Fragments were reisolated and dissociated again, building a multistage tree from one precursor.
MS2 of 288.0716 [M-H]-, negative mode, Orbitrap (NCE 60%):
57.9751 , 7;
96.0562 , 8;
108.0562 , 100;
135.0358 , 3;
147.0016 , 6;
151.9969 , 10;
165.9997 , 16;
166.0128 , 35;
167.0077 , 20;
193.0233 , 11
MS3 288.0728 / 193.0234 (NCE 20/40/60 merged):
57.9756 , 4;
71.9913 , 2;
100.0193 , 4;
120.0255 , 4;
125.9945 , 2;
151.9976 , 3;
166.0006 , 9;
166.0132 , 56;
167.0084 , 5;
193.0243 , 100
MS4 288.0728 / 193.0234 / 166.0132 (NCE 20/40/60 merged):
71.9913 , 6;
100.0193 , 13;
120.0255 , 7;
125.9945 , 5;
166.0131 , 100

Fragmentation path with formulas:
C13H11FN5S-, minus C4H5N3 gives C9H6FN2S-, minus CHN gives C8H5FNS-
Give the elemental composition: C13H12FN5S. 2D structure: Cc1nc(C2CN(c3nc4cccc(F)c4s3)C2)n[nH]1.
